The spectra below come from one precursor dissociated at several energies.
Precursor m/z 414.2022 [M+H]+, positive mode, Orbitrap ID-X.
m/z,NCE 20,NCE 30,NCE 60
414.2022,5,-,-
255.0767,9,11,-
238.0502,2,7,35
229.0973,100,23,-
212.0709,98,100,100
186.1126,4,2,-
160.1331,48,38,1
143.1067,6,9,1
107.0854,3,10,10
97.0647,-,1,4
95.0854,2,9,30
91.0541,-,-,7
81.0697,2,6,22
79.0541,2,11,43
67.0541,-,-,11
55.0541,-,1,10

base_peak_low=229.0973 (C13H13N2O2+); base_peak_high=212.0709 (C13H10NO2+)
Question: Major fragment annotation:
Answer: 255.0767 C14H11N2O3+; 238.0502 C14H8NO3+; 229.0973 C13H13N2O2+; 212.0709 C13H10NO2+; 160.1331 C8H18NO2+; 107.0854 C8H11+; 95.0854 C7H11+; 81.0697 C6H9+
Question: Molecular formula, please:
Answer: C22H27N3O5
Question: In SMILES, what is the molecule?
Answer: NC(=O)c1ccccc1Oc1ccc(NC(=O)NC(CCO)C2CCOCC2)cc1
